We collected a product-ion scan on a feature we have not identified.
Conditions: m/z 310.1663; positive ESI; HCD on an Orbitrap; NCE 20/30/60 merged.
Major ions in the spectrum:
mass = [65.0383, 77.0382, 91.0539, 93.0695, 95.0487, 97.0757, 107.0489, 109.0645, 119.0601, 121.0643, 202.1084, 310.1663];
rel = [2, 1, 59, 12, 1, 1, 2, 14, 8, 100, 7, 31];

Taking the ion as [M+H]+, the neutral mass is 310.1663 - 1.0073 = 309.1590 Da.
10 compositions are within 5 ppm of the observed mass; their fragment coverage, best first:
C17H19N5O +0.2 ppm, 100%
C14H20FN5O2 -3.5 ppm, 100%
C16H23NO5 +4.5 ppm, 96%
C12H19F4N5 +4.4 ppm, 36%
C17H27NS2 +1.7 ppm, 35%
Coverage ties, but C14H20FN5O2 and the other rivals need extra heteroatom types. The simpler C17H19N5O is right (+0.2 ppm; RDBE 11).
Interpretation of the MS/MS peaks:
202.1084 C10H12N5+, loss of C7H8O
121.0643 C8H9O+, loss of C9H11N5
109.0645 C7H9O+, loss of C10H11N5
93.0695 C7H9+, loss of C10H11N5O
91.0539 C7H7+, loss of C10H13N5O; benzyl/tropylium
Give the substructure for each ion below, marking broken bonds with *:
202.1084 *CNc1cc(-n2nc(C)cc2C)ncn1
121.0643 *Cc1ccccc1OC
109.0645 *c1ccccc1OC
93.0695 *Cc1ccccc1*
In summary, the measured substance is COc1ccccc1CNc1cc(-n2nc(C)cc2C)ncn1, of composition C17H19N5O.
